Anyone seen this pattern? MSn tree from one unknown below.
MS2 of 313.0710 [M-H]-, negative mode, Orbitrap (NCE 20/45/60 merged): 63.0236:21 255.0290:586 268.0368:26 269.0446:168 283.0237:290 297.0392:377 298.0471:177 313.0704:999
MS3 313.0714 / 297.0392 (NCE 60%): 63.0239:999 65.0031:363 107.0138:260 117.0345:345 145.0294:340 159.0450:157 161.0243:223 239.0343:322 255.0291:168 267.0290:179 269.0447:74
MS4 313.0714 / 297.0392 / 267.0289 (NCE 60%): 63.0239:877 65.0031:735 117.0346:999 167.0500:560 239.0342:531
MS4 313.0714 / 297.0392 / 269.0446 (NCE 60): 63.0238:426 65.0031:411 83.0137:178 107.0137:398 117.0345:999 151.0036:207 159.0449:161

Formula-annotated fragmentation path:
C17H13O6-, minus CH4 gives C16H9O6-, minus CH2O gives C15H7O5-
C17H13O6-, minus CH4 gives C16H9O6-, minus CO gives C15H9O5-
formula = C17H14O6
class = Flavonoids / O-methylated flavonoids
np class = Shikimates and Phenylpropanoids > Flavonoids
smiles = COc1ccc(-c2cc(=O)c3c(O)cc(O)cc3o2)cc1OC
name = 4'-METHYLCHRYSOERIOL
